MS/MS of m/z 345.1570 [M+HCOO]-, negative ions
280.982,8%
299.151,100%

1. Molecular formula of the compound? C16H20N4O2
2. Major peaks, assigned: 299.151 C16H19N4O2-
3. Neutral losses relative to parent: CH2O2 (formic acid from the adduct) to 299.151
4. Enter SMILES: C1CC(C(=O)NC(C)c2nc3ccccc3[nH]2)CC(=O)N1C
5. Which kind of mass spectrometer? Orbitrap ID-X
6. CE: NCE 20
